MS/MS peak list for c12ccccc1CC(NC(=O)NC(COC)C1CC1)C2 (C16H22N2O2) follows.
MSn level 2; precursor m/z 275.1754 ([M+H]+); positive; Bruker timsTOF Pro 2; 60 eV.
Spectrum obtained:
Masse 117.0705 Int. 66 | Masse 115.0549 Int. 100 | Masse 91.0548 Int. 51 | Masse 79.0550 Int. 2 | Masse 67.0549 Int. 41 | Masse 65.0395 Int. 14
Ion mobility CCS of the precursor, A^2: 164.3
